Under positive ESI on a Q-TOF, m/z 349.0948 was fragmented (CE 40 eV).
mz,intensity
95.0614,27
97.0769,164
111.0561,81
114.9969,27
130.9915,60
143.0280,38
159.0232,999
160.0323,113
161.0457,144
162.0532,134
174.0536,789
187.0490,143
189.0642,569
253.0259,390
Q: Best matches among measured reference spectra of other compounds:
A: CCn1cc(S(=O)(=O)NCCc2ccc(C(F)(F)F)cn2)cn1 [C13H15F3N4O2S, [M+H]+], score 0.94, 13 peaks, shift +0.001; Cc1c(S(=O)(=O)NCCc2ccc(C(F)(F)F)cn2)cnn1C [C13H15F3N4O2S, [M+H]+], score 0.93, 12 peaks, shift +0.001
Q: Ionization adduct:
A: [M+H]+
Q: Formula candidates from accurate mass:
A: C14H19F2N2O2PS (+0.7 ppm), C13H15F3N4O2S (+2.1 ppm), C11H21FO9S (-4.3 ppm), C13H27Cl2O2PS (+8.3 ppm); 112 CHNOPSFCl formulas within 10 ppm
Q: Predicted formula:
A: C13H15F3N4O2S
Q: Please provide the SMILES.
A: CCn1cc(S(=O)(=O)NCCc2cc(C(F)(F)F)ccn2)cn1
